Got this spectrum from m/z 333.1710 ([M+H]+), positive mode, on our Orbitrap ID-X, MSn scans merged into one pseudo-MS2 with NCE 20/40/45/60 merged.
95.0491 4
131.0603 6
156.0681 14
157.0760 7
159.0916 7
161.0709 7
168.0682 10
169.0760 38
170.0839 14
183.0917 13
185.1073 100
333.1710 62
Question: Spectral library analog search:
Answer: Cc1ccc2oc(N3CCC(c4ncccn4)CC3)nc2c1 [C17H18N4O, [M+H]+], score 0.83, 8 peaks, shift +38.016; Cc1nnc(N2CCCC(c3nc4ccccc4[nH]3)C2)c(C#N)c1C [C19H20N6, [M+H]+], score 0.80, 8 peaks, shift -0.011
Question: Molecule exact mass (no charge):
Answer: 332.1637
Question: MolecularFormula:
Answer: C20H20N4O
Question: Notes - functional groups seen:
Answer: benzene ring, piperidine, imidazole
Question: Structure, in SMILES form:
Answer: c1ccc2nc(C3CCN(c4nc5cc(C)ccc5o4)CC3)[nH]c2c1
